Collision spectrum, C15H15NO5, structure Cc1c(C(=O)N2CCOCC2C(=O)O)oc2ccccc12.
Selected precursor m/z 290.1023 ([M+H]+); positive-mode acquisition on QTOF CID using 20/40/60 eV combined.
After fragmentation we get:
77.0393 ... 0.084 [C6H5+]; 103.0552 ... 0.196 [C8H7+]; 115.0547 ... 0.021 [C9H7+]; 131.0499 ... 0.029 [C9H7O+]; 159.0449 ... 1.000 [C10H7O2+]; 244.0974 ... 0.058 [C14H14NO3+]
